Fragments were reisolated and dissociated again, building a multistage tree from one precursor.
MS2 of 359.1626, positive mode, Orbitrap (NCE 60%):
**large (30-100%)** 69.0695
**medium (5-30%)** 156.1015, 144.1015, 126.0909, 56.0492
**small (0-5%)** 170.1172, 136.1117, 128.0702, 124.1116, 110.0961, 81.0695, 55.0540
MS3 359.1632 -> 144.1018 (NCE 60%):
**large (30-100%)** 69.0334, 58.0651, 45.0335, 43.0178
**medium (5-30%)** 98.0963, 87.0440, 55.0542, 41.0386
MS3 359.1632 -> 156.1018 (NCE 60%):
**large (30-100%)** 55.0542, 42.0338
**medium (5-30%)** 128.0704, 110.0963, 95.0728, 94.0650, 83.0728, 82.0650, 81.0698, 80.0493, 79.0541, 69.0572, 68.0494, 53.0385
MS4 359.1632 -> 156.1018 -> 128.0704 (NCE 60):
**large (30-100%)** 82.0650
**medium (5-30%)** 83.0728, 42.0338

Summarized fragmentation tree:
C16H27N2O5S+ -(C9H13NO3S)-> C7H14NO2+
What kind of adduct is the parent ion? [M+H]+. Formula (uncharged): C16H26N2O5S. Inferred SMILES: CCC1C(C(=O)O)CCN1S(=O)(=O)C1CN(C(=O)C2CCCC2)C1.
